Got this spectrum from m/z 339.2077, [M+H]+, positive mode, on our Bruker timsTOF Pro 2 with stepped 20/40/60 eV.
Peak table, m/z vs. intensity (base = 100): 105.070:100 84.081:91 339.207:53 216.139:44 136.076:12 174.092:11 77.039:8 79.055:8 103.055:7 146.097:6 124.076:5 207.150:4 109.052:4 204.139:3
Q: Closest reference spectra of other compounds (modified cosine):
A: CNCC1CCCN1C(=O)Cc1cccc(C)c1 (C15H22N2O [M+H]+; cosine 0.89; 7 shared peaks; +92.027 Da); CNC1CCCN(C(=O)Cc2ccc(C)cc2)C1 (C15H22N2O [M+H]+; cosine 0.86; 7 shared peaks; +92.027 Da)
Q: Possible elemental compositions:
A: C14H26N8S (+0.9 ppm), C21H26N2O2 (+2.9 ppm), C11H30N8S2 (-9.1 ppm); 29 CHNOPSFCl formulas within 10 ppm
Q: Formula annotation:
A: C21H26N2O2
Q: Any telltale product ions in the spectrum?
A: 84.081 = tetrahydropyridinium (piperidine type), 77.039 = phenyl
Q: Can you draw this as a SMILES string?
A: COc1ccccc1NC1CCN(C(=O)C(C)c2ccccc2)CC1
Q: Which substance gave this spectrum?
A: 1-{4-[(2-methoxyphenyl)amino]piperidin-1-yl}-2-phenylpropan-1-one
